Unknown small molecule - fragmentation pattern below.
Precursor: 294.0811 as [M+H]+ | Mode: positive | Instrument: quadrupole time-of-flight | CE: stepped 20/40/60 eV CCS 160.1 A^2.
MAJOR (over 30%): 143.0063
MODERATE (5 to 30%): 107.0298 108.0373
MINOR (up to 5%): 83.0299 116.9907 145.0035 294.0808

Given [M+H]+, one obtains M = 294.0811 - 1.0073 = 293.0738 Da.
42 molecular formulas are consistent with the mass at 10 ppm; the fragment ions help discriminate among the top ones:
C9H10F3N5O3 +0.9 ppm, 99%
C14H13ClFN3O +2.4 ppm, 99%
C13H13FN3O2P +3.0 ppm, 100%
C7H10ClF2N9 +7.7 ppm, 100%
Coverage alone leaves C14H13ClFN3O and C7H10ClF2N9 tied. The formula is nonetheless C14H13ClFN3O (+2.4 ppm, RDBE 9).
Working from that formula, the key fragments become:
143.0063 C7H5ClF+, loss of C7H9N3O
108.0373 C7H5F+, loss of C7H9ClN3O
107.0298 C7H4F+, loss of C7H10ClN3O
Fragment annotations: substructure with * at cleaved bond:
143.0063 *Cc1c(F)cccc1Cl
108.0373 *Cc1c(*)cccc1F
107.0298 *Cc1c(*)cccc1F
All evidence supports C14H13ClFN3O with the connectivity Cc1cnc(C(=O)N(C)Cc2c(F)cccc2Cl)cn1.
